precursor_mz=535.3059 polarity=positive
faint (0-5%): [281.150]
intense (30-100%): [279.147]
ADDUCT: [2M+Na]+
FORMULA: C16H20N2O
FRAGMENTS: 279.147 C16H20N2NaO+
RDBE: 8
INSTRUMENT: Bruker timsTOF Pro 2
COLLISION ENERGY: 20 eV
CCS: 231.2
